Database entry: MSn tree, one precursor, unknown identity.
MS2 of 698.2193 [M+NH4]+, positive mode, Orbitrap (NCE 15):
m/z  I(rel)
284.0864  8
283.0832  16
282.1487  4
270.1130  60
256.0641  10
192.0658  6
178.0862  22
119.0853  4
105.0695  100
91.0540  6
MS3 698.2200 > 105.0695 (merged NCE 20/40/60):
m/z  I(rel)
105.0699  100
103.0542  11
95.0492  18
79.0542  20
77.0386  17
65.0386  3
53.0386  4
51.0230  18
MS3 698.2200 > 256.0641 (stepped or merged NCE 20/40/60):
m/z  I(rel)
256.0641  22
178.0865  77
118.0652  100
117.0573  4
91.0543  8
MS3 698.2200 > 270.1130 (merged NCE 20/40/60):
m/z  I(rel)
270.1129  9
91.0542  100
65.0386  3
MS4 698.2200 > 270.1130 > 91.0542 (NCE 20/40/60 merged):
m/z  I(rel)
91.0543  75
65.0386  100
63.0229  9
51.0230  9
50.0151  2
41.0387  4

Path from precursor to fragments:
C34H40N3O9S2+ -(C26H31N3O9S2)-> C8H9+
C34H40N3O9S2+ -(C23H26N2O5S)-> C11H14NO4S+
C34H40N3O9S2+ -(C18H24N2O6S2)-> C16H16NO3+ -(C9H9NO3)-> C7H7+
{"formula": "C34H36N2O9S2", "name": "PTP1B-IN-2", "smiles": "COC(=O)CN(c1ccc(CN(c2ccc(OCc3ccc(C)cc3)c(C(=O)OC)c2)S(=O)(=O)Cc2ccccc2)cc1)S(C)(=O)=O"}
